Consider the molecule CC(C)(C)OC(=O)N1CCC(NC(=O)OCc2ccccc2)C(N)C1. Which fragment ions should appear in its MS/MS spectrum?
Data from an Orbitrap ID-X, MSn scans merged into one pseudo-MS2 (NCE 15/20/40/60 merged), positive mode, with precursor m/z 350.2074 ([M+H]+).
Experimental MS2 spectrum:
strong (>30%): 91.0540 294.1449
medium (5-30%): 65.0384 250.1549 350.2048
weak (<5%): 51.0229 63.0228
